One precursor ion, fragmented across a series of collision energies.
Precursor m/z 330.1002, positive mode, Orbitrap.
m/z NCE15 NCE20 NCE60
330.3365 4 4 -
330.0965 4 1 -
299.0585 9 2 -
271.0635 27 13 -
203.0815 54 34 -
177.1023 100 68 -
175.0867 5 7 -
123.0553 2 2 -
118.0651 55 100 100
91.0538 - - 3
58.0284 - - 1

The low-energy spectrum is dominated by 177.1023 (C10H13N2O+), the high-energy spectrum by 118.0651 (C8H8N+).
- Name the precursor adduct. [M+H]+
- Composition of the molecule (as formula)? C17H16ClN3O2
- Please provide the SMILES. CNC(=O)C1Cc2ccccc2N1C(=O)Nc1ccccc1Cl
